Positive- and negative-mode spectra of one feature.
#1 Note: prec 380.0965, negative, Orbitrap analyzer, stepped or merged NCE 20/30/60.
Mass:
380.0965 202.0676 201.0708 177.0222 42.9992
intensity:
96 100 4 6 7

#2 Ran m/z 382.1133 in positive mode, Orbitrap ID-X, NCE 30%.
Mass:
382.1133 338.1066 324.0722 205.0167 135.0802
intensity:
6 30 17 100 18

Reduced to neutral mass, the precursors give 381.1038 from 380.0965 as [M-H]-, 381.1060 from 382.1133 as [M+H]+.
Formula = C19H17BClN3O3
Fragments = from the [M+H]+ precursor, 338.1066 C19H17ClN3O+; 324.0722 C16H12BClN3O2+; 205.0167 C10H6ClN2O+; 135.0802 C9H11O+
Smiles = CC1(C)OB(O)c2cc(NC(=O)c3ccc(-n4cccn4)cc3Cl)ccc21
